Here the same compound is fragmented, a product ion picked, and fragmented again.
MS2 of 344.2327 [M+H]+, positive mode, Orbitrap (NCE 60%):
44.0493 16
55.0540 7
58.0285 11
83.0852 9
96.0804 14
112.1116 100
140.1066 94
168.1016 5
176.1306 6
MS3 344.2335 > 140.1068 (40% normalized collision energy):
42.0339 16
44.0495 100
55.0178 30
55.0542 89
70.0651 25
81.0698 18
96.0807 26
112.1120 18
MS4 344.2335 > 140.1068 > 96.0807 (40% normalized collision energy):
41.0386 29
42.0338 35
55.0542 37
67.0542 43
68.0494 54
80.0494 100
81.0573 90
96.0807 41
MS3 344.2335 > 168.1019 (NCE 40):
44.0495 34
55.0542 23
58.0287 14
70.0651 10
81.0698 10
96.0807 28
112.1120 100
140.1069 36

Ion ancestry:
C20H30N3O2+ -(C12H16N2O)-> C8H14NO+ -(C2H4O)-> C6H10N+
C20H30N3O2+ -(C11H16N2)-> C9H14NO2+
1. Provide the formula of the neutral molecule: C20H29N3O2
2. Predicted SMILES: O=C1CCCCCCN1CC(=O)N1CCCCCC1c1ccncc1
